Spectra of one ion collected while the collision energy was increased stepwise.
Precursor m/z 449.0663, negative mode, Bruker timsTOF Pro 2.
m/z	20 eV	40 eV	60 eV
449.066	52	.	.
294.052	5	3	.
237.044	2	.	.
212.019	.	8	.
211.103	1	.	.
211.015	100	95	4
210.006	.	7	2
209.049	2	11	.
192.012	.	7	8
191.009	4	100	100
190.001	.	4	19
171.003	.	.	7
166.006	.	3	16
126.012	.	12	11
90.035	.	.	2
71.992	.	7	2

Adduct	[M-H]-
Fragments	211.015 C9H5F2N2S-; 209.049 C10H10ClN2O-; 166.006 C8H5ClNO-
Formula	C20H17ClF2N4O2S
Smiles	CN(CC(=O)Nc1nc(-c2cc(F)ccc2F)cs1)CC(=O)Nc1ccccc1Cl
Name	2-({[(2-chlorophenyl)carbamoyl]methyl}(methyl)amino)-N-[4-(2,5-difluorophenyl)-1,3-thiazol-2-yl]acetamide
